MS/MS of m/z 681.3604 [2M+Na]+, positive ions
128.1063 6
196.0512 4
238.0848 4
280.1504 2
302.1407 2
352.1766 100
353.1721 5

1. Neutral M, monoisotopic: 329.1852
2. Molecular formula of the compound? C17H23N5O2
3. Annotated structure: COC1CC(CN(C)C(=O)c2ncn(-c3ccccc3)n2)N(C)C1
4. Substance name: N-{[(2S,4S)-4-methoxy-1-methylpyrrolidin-2-yl]methyl}-N-methyl-1-phenyl-1H-1,2,4-triazole-3-carboxamide
5. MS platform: Bruker timsTOF Pro 2
6. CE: 60 eV
7. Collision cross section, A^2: 258.1
